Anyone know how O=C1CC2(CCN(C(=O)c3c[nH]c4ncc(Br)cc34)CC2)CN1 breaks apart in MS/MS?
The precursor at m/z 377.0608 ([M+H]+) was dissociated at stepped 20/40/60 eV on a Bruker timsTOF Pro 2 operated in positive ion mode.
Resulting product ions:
94.066 = 21 <C6H8N+>;
116.037 = 65 <C7H4N2+>;
126.093 = 23 <C7H12NO+>;
155.118 = 180 <C8H15N2O+>;
181.097 = 108 <C9H13N2O2+>;
222.950 = 885 <C8H4BrN2O+>;
377.061 = 1000 <C16H18BrN4O2+>
CCS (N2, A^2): 184.8
